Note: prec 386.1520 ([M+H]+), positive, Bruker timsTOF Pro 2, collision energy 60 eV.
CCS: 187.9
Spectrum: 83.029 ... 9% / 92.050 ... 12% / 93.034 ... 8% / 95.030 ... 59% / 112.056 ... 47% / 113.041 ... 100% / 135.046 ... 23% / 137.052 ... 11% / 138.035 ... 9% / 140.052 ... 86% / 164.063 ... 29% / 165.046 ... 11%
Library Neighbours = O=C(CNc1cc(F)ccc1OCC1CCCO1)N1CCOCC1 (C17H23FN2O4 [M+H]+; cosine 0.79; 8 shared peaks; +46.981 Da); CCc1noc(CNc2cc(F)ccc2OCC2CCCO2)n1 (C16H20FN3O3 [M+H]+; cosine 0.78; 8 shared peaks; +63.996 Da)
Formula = C20H20FN3O4
Groups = aniline nitrogen; benzene ring; aryl fluoride
Smiles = CC(C)Oc1ccc(F)cc1NCc1noc(C2COc3ccccc3O2)n1
